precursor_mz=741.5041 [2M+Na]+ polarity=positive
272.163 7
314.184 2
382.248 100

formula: C21H33N3O2
name: 1-{9-azaspiro[5.6]dodecan-9-yl}-3-(3-cyclopentyl-1,2,4-oxadiazol-5-yl)propan-1-one
smiles: O=C(CCc1nc(C2CCCC2)no1)N1CCCC2(CCCCC2)CC1
instrument: Bruker timsTOF Pro 2
collision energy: 60 eV
ccs: 273.7
